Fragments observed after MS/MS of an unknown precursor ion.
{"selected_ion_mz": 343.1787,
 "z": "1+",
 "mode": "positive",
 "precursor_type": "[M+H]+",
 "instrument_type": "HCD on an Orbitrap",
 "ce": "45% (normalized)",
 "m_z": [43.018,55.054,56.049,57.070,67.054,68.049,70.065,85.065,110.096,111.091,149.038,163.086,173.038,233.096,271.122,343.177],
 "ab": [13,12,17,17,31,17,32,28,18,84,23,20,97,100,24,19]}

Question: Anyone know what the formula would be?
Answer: C15H26N4O3S
Question: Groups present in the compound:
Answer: tertiary amine, sulfonamide, pyrrolidine, pyrazole
Question: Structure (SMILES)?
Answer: Cc1nn(C)c(C)c1S(=O)(=O)NC1CCN(C2CCOCC2)C1
